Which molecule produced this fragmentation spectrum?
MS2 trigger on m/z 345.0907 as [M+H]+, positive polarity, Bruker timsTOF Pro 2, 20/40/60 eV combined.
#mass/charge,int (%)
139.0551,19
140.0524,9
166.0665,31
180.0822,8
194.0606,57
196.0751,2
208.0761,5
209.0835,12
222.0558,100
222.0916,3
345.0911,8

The [M+H]+ assignment implies a neutral mass of 345.0907 - 1.0073 = 344.0834 Da.
Mass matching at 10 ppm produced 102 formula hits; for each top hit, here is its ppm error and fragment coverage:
C15H10F2N6O2 +0.3 ppm, 100%
C10H16N8O2S2 -1.0 ppm, 100%
C17H16N2O4S +1.0 ppm, 100%
C10H13F5N6S -2.4 ppm, 100%
C9H16Cl2F2N8 -2.6 ppm, 100%
The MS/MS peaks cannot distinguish C17H16N2O4S from C15H10F2N6O2. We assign C17H16N2O4S (+1.0 ppm error, RDBE 11).
What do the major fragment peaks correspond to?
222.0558 C14H8NO2+, loss of C3H9NO2S
194.0606 C13H8NO+, loss of C4H9NO3S
180.0822 C13H10N+, loss of C4H7NO4S
166.0665 C12H8N+, loss of C5H9NO4S
Proposed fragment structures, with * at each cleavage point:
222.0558 *C(=O)c1ccc2noc(-c3ccccc3)c2c1
194.0606 *c1ccc2noc(-c3ccccc3)c2c1
Structure: CS(=O)(=O)CCNC(=O)c1ccc2noc(-c3ccccc3)c2c1 (C17H16N2O4S).
